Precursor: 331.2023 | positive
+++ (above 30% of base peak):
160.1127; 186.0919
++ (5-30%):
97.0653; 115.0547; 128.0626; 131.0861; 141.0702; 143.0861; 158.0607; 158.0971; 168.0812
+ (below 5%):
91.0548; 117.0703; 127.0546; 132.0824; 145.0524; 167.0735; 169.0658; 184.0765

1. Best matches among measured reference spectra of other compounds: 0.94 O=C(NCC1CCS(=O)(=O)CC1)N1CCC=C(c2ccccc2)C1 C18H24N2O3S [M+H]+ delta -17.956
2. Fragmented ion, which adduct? [M+H]+
3. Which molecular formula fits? C19H26N2O3
4. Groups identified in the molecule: methoxy; urea; benzene ring
5. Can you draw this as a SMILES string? COC1(CNC(=O)N2CCC=C(c3ccccc3)C2)CCOCC1
6. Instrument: Bruker timsTOF Pro 2
7. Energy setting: 40 eV
8. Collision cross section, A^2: 186.1
